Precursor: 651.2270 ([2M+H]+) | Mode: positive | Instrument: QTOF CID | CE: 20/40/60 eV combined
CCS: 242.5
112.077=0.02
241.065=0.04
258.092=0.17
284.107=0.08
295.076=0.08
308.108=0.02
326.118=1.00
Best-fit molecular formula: C14H19N3O4S. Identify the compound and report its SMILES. CNC(=O)c1ccc(S(=O)(=O)N2CCNC(=O)CC2C)cc1.
